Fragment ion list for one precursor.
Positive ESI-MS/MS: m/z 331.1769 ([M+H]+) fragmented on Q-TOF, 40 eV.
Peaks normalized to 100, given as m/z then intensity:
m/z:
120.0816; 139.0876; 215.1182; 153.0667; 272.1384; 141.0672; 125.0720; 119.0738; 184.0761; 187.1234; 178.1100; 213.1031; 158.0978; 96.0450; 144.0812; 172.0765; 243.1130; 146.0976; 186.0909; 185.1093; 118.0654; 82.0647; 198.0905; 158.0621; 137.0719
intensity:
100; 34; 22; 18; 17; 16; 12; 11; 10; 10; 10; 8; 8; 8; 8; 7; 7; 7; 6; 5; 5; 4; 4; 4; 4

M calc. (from [M+H]+): 331.1769 - 1.0073 = 330.1696 Da
Accurate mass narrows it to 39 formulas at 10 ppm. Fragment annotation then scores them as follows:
C17H22N4O3 +1.3 ppm, 100%
C11H23N8O2P +4.4 ppm, 97%
C10H19FN10O2 +6.0 ppm, 100%
C13H18N10O +9.4 ppm, 95%
Candidate C17H22N4O3 preferred (+1.3 ppm, RDBE 9); candidates such as C10H19FN10O2 achieve the same coverage only with more heteroatom kinds.
Reading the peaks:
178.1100 C10H14N2O+, loss of C7H9N2O2
158.0978 C11H12N+, loss of C6H11N3O3
153.0667 C7H9N2O2+, loss of C10H14N2O
141.0672 C6H9N2O2+, loss of C11H14N2O
125.0720 C6H9N2O+, loss of C11H14N2O2
120.0816 C8H10N+, loss of C9H13N3O3
119.0738 C8H9N+, loss of C9H14N3O3
Our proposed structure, c1(N(CCC(N)=O)Cc2cc(=O)n(C)c(=O)n2C)cccc(C)c1, matches the formula C17H22N4O3.
